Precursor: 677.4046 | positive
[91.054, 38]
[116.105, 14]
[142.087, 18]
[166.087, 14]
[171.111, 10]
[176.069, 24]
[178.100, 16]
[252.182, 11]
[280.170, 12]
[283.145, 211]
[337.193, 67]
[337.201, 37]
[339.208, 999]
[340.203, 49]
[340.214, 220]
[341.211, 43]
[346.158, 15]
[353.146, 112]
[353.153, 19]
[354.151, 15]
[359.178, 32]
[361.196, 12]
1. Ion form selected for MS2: [2M+H]+
2. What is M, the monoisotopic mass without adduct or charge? 338.1994
3. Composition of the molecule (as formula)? C21H26N2O2
4. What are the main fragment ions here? 339.208 C21H27N2O2+, 337.193 C21H25N2O2+, 283.145 C17H19N2O2+, 91.054 C7H7+
5. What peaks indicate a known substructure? 91.054 = benzyl/tropylium
6. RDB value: 10
7. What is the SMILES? N(Cc1ccccc1)(C(=O)c1ccc(CNC(C)=O)cc1)C(C)CC
8. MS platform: Bruker timsTOF Pro 2
9. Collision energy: 40 eV
10. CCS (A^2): 257.0
